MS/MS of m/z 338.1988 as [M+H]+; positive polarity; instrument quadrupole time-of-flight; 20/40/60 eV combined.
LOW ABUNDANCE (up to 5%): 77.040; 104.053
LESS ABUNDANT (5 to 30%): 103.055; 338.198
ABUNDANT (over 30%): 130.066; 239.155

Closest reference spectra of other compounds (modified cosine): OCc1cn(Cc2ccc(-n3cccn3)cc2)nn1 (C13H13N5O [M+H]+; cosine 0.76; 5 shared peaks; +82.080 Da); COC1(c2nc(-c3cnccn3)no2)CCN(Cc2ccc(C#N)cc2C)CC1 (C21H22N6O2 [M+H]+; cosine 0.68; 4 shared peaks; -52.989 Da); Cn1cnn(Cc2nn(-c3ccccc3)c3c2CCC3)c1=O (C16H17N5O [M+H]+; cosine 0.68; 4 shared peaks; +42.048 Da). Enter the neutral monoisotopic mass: 337.1903. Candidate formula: C19H23N5O. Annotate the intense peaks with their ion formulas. 239.155 C16H19N2+, 130.066 C9H8N+, 103.055 C8H7+, 77.040 C6H5+. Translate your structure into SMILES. Cc1cc(CN2CCC(C3CC3)C2c2n[nH]c(=O)n2C)ccc1C#N.
